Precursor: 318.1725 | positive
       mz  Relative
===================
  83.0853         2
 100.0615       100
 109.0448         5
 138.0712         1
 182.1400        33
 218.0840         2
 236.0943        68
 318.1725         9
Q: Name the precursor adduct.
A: [M+H]+
Q: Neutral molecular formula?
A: C16H20FN5O
Q: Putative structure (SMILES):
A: C1(n2nnnc2CNC(=O)Cc2ccc(F)cc2)CCCCC1
Q: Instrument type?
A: Orbitrap ID-X
Q: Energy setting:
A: 20% (normalized)
